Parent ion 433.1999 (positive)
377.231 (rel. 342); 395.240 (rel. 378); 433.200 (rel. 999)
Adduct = [M+Na]+
Neutral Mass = 410.2118
Formula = C23H27FN4O2
Instrument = Orbitrap ID-X
Collision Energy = NCE 45
